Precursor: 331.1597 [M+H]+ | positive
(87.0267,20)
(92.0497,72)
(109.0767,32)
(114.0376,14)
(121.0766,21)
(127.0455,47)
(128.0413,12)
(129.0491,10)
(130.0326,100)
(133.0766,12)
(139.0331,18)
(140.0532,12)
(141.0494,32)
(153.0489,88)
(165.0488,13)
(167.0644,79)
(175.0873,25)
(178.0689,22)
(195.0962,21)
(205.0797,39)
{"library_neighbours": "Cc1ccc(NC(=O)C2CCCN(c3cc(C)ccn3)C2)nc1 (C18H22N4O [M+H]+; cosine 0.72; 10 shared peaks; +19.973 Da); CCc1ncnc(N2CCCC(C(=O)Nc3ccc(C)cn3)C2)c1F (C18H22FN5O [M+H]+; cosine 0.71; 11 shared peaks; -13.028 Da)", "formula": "C17H22N4OS", "fragments": "205.0797 C11H13N2S+, 178.0689 C10H12NS+, 175.0873 C10H11N2O+, 167.0644 C8H11N2S+, 153.0489 C7H9N2S+, 141.0494 C6H9N2S+, 109.0767 C6H9N2+, 92.0497 C6H6N+", "smiles": "Cc1cccnc1NC(=O)C1CCCN(c2nc(C)c(C)s2)C1", "instrument": "Bruker timsTOF Pro 2", "collision_energy": "60 eV", "ccs": "176.6"}
